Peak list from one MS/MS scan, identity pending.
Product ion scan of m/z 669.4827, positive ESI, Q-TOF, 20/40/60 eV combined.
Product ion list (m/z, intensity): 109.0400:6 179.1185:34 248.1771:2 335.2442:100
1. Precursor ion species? [2M+H]+
2. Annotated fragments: 335.2442 C18H31N4O2+, 179.1185 C10H15N2O+, 109.0400 C5H5N2O+
3. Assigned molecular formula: C18H30N4O2
4. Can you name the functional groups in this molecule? amide; alcohol; tertiary amine; pyrrolidine; pyrazole
5. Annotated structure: CCC(CC)n1ncc(C(=O)N2CCC(N3CCC(O)C3)C2)c1C
